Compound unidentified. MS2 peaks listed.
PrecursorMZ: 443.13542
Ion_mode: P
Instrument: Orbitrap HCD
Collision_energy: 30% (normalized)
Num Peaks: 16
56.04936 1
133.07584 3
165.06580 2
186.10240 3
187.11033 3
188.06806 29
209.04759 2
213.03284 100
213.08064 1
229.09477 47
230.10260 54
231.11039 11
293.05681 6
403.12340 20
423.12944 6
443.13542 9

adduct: [M+H]+
formula: C19H21F3N4O3S
name: 8-({4-[3-(TRIFLUOROMETHYL)PHENYL]PIPERAZIN-1-YL}SULFONYL)-1H,2H,3H,4H,5H-PYRROLO[1,2-A][1,4]DIAZEPIN-1-ONE
smiles: O=S(=O)(c1cc2n(c1)CCCNC2=O)N1CCN(c2cccc(C(F)(F)F)c2)CC1
